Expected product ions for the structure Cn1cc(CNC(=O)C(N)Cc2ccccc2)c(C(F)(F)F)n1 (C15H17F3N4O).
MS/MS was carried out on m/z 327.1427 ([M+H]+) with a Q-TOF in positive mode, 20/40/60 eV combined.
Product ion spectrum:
77.0385 (67)
91.0545 (38)
93.0701 (45)
103.0546 (233)
109.0454 (110)
120.0813 (999)
138.0670 (37)
163.0484 (836)
180.0744 (26)
192.0937 (27)
282.1218 (60)
327.1433 (83)
